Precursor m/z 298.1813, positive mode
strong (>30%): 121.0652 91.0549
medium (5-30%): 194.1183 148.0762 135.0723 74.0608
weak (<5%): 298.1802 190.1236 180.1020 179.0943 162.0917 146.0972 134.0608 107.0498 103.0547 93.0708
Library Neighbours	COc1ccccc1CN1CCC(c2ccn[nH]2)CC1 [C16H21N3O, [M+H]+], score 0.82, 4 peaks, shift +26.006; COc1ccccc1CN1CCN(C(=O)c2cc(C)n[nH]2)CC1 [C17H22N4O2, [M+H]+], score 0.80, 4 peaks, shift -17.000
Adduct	[M+H]+
Candidate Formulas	C13H25F2NO4 (-3.8 ppm), C19H23NO2 (+3.9 ppm), C14H24ClN5 (+6.7 ppm); 18 CHNOPSFCl formulas within 10 ppm
Formula	C19H23NO2
Smiles	Oc1cccc(C2CN(CCCc3ccccc3)CCO2)c1
Instrument	Bruker timsTOF Pro 2
Collision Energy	40 eV
Ccs	171.8
